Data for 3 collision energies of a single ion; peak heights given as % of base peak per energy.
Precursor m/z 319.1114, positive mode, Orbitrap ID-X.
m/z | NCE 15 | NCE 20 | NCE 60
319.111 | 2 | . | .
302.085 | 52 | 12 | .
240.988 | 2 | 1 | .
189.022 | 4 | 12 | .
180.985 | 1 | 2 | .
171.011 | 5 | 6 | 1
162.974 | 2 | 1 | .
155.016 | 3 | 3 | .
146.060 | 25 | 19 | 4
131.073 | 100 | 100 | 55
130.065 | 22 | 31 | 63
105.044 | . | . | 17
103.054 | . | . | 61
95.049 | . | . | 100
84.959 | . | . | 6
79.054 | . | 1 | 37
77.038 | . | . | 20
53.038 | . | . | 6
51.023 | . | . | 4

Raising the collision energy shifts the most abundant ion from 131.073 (C9H9N+) to 95.049 (C6H7O+).
{"adduct": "[M+H]+", "formula": "C16H18N2O3S", "smiles": "COc1ccccc1S(=O)(=O)NC1Cc2ccccc2C1N"}
